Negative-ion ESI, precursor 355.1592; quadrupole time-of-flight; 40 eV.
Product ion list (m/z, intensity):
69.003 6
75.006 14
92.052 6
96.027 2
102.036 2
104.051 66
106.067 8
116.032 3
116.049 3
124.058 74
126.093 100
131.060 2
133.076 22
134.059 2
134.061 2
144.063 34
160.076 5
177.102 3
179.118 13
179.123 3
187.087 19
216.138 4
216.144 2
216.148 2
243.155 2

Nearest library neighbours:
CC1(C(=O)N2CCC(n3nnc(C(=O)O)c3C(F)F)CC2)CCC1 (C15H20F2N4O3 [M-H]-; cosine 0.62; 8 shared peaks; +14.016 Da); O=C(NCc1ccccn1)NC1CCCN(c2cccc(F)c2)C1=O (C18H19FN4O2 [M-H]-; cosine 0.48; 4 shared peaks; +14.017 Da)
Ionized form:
[M-H]-
Proposed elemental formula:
C16H22F2N4O3
In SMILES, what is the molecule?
CC1(C)CC(C(=O)N2CCC(n3nnc(C(=O)O)c3C(F)F)CC2)C1
